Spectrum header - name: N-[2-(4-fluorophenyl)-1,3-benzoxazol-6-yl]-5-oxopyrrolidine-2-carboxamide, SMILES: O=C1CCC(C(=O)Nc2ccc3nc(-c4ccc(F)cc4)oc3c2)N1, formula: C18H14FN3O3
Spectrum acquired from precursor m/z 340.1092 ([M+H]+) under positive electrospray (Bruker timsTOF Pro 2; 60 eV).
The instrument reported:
80.050 ; intensité 999
84.045 ; intensité 269
123.025 ; intensité 238
184.056 ; intensité 219
199.067 ; intensité 216
201.059 ; intensité 235
228.070 ; intensité 372
229.078 ; intensité 919
